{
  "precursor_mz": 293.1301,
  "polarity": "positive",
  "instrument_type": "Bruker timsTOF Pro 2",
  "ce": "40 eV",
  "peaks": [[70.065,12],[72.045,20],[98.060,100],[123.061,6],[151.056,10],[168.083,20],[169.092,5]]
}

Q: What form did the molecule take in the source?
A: [M+H]+
Q: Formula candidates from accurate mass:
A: C10H20F4N2OS (-1.5 ppm), C15H17FN2O3 (+1.7 ppm), C12H18F2N2O4 (-2.2 ppm); 30 CHNOPSFCl formulas within 10 ppm
Q: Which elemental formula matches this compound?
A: C15H17FN2O3
Q: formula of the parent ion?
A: C15H18FN2O3+
Q: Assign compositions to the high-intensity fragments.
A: 168.083 C9H11FNO+; 98.060 C5H8NO+; 72.045 C3H6NO+
Q: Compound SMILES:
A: O=C1CCCC(C(=O)N2CCOc3cccc(F)c3C2)N1
